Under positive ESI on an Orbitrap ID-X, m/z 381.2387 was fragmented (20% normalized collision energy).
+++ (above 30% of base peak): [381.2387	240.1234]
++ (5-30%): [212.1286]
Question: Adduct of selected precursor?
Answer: [M+H]+
Question: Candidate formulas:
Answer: C16H28F4N6 (+0.7 ppm), C20H32N2O5 (+0.8 ppm), C23H31F3O (-3.4 ppm), C13H29FN8O4 (+4.8 ppm); 21 CHNOPSFCl formulas within 5 ppm
Question: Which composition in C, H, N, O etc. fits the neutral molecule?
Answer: C20H32N2O5
Question: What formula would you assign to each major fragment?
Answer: 240.1234 C12H18NO4+, 212.1286 C11H18NO3+
Question: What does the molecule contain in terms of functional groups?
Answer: amide; pyrrolidine
Question: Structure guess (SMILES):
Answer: O1CC2C(C1)C(C)(C)CN2C(=O)COCC(=O)N1CC(C)(C)C2COCC21
